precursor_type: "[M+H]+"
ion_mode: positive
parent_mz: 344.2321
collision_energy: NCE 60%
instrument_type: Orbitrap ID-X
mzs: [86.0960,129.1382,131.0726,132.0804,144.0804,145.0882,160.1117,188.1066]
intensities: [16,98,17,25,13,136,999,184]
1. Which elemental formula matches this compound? C20H29N3O2
2. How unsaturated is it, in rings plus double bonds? 8
3. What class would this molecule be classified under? Amino acids, peptides, and analogues
4. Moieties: amide; lactam; tertiary amine; benzene ring; piperazine
5. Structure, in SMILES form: CCCN1CCN(C(=O)CN2C(=O)C(C)(C)c3cc(C)ccc32)CC1
6. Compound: 3,3,5-TRIMETHYL-1-[2-OXO-2-(4-PROPYLPIPERAZIN-1-YL)ETHYL]-2,3-DIHYDRO-1H-INDOL-2-ONE
